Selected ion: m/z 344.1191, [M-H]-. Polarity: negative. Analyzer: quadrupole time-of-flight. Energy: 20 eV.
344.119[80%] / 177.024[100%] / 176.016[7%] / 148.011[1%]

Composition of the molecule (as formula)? C16H19N5O2S. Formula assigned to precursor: C16H18N5O2S-. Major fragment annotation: 177.024 C7H5N4S-. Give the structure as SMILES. c1(SC2CCN(C3CCOCC3)C2=O)n[nH]c(-c2ccccn2)n1.
